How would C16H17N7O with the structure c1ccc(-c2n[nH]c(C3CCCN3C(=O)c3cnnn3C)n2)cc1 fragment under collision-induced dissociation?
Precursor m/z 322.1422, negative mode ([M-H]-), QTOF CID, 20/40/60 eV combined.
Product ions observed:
125.046 (41), 184.088 (415), 196.088 (389), 239.094 (193), 322.142 (999)
CCS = 177.8
